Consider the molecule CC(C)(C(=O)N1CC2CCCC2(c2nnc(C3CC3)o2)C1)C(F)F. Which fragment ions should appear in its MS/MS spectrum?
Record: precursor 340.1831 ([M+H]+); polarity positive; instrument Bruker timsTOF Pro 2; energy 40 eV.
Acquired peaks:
major (> 30 %): 93.0520 [C4H7F2+], 218.1302, 220.1453
moderate (5–30 %): 65.0201, 108.0813 [C7H10N+], 121.0469 [C5H7F2O+], 152.1189, 177.1035, 191.1189, 203.1186, 246.1250 [C13H16N3O2+], 340.1849 [C17H24F2N3O2+]
minor (≤ 5 %): 73.0454 [C4H6F+], 109.0399 [C5H5N2O+], 110.0967 [C7H12N+], 111.0557 [C5H7N2O+], 135.0926, 175.0867 [C10H11N2O+], 178.1011, 272.1589 [C13H20F2N3O+]
Ion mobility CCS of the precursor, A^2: 175.3
